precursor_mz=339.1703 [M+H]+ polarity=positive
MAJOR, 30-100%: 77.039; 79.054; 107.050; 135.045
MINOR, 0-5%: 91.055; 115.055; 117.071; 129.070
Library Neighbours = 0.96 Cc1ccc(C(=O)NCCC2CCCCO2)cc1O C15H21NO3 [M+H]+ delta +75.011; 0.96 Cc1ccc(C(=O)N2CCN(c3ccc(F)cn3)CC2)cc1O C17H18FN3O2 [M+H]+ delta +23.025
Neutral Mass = 338.1630
Formula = C20H22N2O3
Diagnostic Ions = 91.055 = benzyl/tropylium; 77.039 = phenyl
Smiles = Cc1c(O)cccc1C(=O)NCC1CC(=O)N(C)C1c1ccccc1
Instrument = Bruker timsTOF Pro 2
Collision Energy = 60 eV
Ccs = 184.8
